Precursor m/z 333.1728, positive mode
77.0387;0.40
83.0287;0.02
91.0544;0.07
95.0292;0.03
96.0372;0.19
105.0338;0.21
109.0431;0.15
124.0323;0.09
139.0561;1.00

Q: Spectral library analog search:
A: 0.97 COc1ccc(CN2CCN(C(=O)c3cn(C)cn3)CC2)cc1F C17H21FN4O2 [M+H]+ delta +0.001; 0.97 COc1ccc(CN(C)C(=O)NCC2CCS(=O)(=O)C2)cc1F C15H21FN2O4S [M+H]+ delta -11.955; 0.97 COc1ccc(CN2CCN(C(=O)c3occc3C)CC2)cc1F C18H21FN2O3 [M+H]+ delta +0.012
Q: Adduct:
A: [M+H]+
Q: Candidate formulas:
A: C17H21FN4O2 (+2.0 ppm), C17H29FOS2 (+3.4 ppm), C17H24N4OS (-4.7 ppm); 40 CHNOPSFCl formulas within 10 ppm
Q: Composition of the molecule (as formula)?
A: C17H21FN4O2
Q: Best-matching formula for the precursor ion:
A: C17H22FN4O2+
Q: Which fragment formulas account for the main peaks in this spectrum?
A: 139.0561 C8H8FO+, 109.0431 C7H6F+, 105.0338 C7H5O+, 96.0372 C6H5F+, 77.0387 C6H5+
Q: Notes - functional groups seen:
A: amide; methoxy; tertiary amine; benzene ring; piperazine; pyrazole; aryl fluoride
Q: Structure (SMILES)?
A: COc1ccc(CN2CCN(C(=O)c3cnn(C)c3)CC2)cc1F
Q: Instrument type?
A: Bruker timsTOF Pro 2
Q: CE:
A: 60 eV
Q: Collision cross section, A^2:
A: 185.2
